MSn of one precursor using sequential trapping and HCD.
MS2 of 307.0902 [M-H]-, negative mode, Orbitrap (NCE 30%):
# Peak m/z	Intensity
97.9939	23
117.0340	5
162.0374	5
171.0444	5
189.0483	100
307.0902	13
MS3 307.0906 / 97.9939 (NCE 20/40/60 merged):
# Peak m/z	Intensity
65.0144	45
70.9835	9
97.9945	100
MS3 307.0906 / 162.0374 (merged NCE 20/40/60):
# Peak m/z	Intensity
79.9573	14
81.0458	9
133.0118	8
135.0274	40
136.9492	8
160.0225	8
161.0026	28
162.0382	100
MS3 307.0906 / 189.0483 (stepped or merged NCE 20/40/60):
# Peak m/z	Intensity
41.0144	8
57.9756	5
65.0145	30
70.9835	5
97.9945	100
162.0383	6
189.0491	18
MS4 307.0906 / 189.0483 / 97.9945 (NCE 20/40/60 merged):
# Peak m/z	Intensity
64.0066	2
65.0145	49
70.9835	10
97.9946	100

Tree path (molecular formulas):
C18H15N2OS-, minus C15H13O gives C3H2N2S-
C18H15N2OS-, minus C8H6O gives C10H9N2S-, minus C7H7 gives C3H2N2S-
1. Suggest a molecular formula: C18H16N2OS
2. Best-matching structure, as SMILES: C(c1ccccc1)c1cnc(NC(=O)Cc2ccccc2)s1
3. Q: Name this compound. N-(5-benzyl-1,3-thiazol-2-yl)-2-phenylacetamide
